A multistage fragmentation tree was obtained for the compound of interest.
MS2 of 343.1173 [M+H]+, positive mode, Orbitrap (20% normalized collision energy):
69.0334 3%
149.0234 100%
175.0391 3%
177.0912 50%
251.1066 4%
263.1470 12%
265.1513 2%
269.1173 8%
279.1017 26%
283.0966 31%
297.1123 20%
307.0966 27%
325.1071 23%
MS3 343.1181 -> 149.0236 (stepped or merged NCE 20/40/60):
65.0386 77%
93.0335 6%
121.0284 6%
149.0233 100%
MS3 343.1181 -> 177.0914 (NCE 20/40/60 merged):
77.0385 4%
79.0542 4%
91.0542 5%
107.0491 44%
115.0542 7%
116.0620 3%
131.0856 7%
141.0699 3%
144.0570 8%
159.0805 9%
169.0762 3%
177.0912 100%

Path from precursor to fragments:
C19H19O6+ -(C11H14O3)-> C8H5O3+
C19H19O6+ -(C8H6O4)-> C11H13O2+
So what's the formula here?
C19H18O6
What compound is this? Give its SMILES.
CC1CC(=O)C2=C(C1)C1OC1C1(O)C2C(=O)c2cccc(O)c2C1O
Organism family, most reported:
Streptomycetaceae
